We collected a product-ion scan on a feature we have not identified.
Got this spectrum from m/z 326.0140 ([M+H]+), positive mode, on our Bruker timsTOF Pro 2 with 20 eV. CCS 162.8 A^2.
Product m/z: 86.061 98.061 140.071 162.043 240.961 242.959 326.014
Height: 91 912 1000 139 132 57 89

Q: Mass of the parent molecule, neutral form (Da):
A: 325.0062
Q: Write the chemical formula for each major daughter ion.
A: 240.961 C8H6BrN2O2+, 162.043 C8H6N2O2+, 98.061 C5H8NO+, 86.061 C4H8NO+
Q: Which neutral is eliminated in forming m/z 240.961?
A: C4H7NO
Q: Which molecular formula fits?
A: C12H12BrN3O3
Q: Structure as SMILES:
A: O=C1CCCN1CCc1nc(-c2ccc(Br)o2)no1
